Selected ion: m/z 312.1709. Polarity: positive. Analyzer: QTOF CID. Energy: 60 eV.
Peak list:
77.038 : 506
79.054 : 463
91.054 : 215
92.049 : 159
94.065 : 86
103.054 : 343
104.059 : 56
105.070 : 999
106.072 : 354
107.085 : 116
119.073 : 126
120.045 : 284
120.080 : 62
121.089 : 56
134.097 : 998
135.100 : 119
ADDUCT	[M+H]+
FORMULA	C18H21N3O2
GROUPS	amide, aniline nitrogen, benzene ring
SMILES	CNC(=O)c1ccc(NC(=O)CNc2cccc(C)c2C)cc1
